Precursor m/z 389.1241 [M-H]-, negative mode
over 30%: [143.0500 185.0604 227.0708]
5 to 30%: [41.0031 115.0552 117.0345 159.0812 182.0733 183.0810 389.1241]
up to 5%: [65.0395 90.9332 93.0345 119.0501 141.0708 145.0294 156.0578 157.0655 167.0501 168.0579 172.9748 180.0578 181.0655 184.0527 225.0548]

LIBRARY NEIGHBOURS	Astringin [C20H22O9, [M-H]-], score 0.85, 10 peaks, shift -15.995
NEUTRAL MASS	390.1315
FORMULA	C20H22O8
FRAGMENTS	227.0708 C14H11O3-; 183.0810 C13H11O-; 182.0733 C13H10O-; 143.0500 C10H7O-; 41.0031 C2HO-
NP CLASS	Shikimates and Phenylpropanoids; Stilbenoids; Monomeric stilbenes
SMILES	OCC1OC(Oc2cc(O)cc(C=Cc3ccc(O)cc3)c2)C(O)C(O)C1O
NAME	Resveratrol 3-Glucoside
INSTRUMENT	Orbitrap ID-X, MSn scans merged into one pseudo-MS2
COLLISION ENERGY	merged NCE 15/20/40/60
